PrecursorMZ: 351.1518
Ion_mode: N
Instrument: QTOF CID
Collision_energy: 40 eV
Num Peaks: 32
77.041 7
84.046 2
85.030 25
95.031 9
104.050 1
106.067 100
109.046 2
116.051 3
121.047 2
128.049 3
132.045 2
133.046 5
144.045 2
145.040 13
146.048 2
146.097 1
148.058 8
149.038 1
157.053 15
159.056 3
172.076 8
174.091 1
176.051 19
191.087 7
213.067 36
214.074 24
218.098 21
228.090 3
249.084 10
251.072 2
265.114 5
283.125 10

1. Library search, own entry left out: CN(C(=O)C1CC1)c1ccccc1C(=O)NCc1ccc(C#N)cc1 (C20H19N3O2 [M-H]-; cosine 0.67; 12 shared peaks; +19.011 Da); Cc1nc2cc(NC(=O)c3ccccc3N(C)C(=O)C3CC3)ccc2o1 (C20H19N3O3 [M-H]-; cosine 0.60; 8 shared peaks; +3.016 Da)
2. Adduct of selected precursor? [M-H]-
3. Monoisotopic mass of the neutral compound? 352.1587
4. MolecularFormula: C21H21FN2O2
5. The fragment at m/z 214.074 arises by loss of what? C9H10F
6. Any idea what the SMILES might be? C1(C(=O)N(C)c2ccccc2C(=O)NC2CC2c2ccc(F)cc2)CC1
